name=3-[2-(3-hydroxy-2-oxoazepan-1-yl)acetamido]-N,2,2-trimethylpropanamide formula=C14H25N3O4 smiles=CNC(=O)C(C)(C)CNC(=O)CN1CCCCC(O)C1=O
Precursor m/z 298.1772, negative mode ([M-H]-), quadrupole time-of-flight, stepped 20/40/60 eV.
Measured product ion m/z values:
100.077 <10> [C5H10NO-] 129.103 <5> [C6H13N2O-] 142.088 <3> [C7H12NO2-] 186.124 <6> [C8H16N3O2-] 252.171 <10> [C13H22N3O2-] 268.167 <12> [C13H22N3O3-] 270.182 <70> [C13H24N3O3-] 298.178 <100> [C14H24N3O4-]
